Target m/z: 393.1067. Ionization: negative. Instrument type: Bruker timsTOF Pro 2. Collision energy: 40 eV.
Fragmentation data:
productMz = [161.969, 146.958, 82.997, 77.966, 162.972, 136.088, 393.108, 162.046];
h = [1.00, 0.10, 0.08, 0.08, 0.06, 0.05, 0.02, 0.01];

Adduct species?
[M-H]-
Exact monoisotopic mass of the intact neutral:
394.1133
Composition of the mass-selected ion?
C17H21N4O3S2-
Which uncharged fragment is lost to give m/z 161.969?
C13H17N3O
What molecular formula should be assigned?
C17H22N4O3S2
How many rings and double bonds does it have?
9
What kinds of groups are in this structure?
amide; sulfonamide; piperidine; thiophene; pyrazole
In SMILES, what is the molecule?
Cn1nc2c(c1NC(=O)C1CCN(S(=O)(=O)c3cccs3)CC1)CCC2
